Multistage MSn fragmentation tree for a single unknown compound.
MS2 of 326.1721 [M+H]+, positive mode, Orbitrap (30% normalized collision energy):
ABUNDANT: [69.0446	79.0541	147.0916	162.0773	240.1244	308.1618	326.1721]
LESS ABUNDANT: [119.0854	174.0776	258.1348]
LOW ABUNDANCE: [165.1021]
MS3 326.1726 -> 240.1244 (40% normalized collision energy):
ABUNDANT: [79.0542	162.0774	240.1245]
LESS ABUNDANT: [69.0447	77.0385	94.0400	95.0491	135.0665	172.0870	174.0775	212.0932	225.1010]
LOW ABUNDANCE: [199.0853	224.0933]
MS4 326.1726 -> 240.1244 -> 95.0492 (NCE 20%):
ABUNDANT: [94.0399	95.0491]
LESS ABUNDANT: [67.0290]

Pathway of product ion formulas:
C16H20N7O+ -(C3H6N2O)-> C13H14N5+
- Give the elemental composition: C16H19N7O
- Identity: rac-(1R,2R)-2-{[4-(1H-imidazol-1-yl)pyrimidin-2-yl]amino}-4-[(1H-pyrazol-1-yl)methyl]cyclopentan-1-ol
- SMILES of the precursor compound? c1nccn1-c1ccnc(NC2CC(Cn3cccn3)CC2O)n1
